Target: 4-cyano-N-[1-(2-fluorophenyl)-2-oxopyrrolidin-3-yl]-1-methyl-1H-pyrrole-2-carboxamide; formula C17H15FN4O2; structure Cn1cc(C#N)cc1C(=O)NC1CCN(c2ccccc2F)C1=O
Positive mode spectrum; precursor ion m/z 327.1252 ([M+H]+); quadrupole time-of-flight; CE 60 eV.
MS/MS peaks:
78.035 : 45
95.029 : 10 C6H4F+
105.046 : 67
122.039 : 9 C7H5FN+
123.038 : 5
124.057 : 32 C7H7FN+
133.040 : 100
135.048 : 7 C8H6FN+
Collision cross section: 257.3
